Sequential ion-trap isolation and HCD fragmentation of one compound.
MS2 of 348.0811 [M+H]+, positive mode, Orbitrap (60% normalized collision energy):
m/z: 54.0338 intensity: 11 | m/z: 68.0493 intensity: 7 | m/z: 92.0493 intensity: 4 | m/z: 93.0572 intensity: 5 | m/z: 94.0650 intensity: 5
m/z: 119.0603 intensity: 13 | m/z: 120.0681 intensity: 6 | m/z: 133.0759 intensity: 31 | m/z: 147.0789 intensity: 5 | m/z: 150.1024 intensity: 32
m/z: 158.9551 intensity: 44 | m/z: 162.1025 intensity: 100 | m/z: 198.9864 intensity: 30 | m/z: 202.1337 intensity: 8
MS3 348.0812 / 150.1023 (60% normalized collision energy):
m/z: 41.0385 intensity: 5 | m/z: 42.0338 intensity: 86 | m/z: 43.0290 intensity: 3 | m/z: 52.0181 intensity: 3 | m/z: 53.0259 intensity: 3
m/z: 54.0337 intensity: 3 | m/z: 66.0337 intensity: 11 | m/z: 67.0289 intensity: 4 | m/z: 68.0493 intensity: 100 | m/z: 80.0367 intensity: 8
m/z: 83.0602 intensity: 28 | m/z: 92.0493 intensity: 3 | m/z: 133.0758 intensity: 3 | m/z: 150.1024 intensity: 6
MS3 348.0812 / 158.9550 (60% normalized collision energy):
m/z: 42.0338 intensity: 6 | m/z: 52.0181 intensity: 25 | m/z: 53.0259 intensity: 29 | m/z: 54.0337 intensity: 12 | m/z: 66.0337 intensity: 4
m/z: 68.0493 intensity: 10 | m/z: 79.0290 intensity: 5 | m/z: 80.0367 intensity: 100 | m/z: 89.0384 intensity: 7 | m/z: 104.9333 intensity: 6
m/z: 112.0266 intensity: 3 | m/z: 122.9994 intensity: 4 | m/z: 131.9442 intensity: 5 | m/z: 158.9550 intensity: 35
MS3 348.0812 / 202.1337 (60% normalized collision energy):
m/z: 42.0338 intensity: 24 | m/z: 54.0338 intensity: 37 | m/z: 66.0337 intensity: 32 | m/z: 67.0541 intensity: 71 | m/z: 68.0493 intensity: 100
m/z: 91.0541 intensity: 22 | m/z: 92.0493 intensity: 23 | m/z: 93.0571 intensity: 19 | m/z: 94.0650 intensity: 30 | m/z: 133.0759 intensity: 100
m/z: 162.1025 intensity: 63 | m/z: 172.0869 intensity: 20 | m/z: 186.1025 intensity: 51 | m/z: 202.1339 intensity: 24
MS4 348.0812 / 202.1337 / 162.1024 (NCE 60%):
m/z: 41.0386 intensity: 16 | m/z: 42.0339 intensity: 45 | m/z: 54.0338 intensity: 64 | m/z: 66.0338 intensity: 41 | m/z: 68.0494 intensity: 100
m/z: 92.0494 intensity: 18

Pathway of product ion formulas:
C15H19BrN5+, minus C7H7BrN2 gives C8H12N3+
C15H19BrN5+, minus C11H15N3 gives C4H4BrN2+
C15H19BrN5+, minus C3H3BrN2 gives C12H16N3+, minus C3H4 gives C9H12N3+
FORMULA	C15H18BrN5
SMILES	Cc1cc(N2CC(Cn3cc(Br)cn3)C2)nc(C2CC2)n1
